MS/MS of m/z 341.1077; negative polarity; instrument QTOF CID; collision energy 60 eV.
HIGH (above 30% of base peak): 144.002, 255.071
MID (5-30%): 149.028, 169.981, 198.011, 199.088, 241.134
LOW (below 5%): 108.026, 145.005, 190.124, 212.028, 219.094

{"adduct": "[M-H]-", "formula": "C16H20ClFN2O3", "smiles": "CCC(C(=O)O)N1CCC(C(=O)Nc2ccc(F)c(Cl)c2)CC1", "name": "2-{4-[(3-chloro-4-fluorophenyl)carbamoyl]piperidin-1-yl}butanoic acid"}
